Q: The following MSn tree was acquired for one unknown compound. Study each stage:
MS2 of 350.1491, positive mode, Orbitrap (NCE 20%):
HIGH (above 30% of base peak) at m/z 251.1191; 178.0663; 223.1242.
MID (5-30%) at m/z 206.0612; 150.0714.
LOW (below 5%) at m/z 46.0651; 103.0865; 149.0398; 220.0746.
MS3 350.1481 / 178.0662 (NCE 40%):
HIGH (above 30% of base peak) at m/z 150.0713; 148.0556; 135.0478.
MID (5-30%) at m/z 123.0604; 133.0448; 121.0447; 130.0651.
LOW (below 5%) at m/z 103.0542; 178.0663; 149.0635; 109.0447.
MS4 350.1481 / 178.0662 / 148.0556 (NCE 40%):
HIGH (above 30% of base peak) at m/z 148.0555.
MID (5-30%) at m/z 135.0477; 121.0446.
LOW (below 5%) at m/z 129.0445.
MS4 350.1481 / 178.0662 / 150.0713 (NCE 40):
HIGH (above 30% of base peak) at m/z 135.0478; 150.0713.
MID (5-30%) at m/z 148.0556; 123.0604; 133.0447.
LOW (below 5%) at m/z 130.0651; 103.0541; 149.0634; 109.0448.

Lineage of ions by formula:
C15H20F4N3O2+, minus C5H11F3N2O gives C10H9FNO+, minus CH2O gives C9H7FN+
C15H20F4N3O2+, minus C5H11F3N2O gives C10H9FNO+, minus CO gives C9H9FN+
1. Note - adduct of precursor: [M+H]+
2. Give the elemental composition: C15H19F4N3O2
3. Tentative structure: c1cc(C(NCC(F)(F)F)C(=O)NCC(=O)NCC)c(C)cc1F
